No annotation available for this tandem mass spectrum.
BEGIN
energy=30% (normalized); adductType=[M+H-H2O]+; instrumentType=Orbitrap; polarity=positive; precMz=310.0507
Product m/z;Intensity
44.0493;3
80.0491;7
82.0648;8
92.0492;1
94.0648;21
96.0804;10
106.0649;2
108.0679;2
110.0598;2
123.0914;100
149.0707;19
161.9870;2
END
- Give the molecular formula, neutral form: C14H15Cl2N3O2
- Compound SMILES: Cn1cccc1C(O)CNC(=O)Nc1ccc(Cl)c(Cl)c1
